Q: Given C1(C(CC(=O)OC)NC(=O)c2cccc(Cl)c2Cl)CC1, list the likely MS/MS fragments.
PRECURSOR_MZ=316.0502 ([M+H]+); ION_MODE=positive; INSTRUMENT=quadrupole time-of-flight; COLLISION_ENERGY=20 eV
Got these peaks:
85.065 100 C5H9O+
95.049 36 C6H7O+
127.076 86 C7H11O2+
172.956 49 C7H3Cl2O+
189.982 57 C7H6Cl2NO+
242.014 41 C11H10Cl2NO+
284.024 22 C13H12Cl2NO2+
316.050 28 C14H16Cl2NO3+
Collision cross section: 166.1
